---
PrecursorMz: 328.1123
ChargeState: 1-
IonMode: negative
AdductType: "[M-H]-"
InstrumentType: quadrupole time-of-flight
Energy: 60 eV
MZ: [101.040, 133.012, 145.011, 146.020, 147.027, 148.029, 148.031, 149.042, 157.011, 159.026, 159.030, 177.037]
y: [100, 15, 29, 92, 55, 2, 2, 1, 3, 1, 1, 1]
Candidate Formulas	C17H19N3O2S (-0.7 ppm), C25H15N (-2.7 ppm), C16H24ClNO2S (-6.2 ppm), C13H19N3O7 (-8.3 ppm), C13H20F4NO2P (+8.5 ppm); 54 CHNOPSFCl formulas within 10 ppm
Formula	C17H19N3O2S
Precursor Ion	C17H18N3O2S-
Fragments	147.027 C9H7S-; 146.020 C9H6S-; 145.011 C9H5S-; 133.012 C8H5S-
Smiles	COCc1c(C(=O)Nc2ccnn2C(C)C)sc2ccccc12
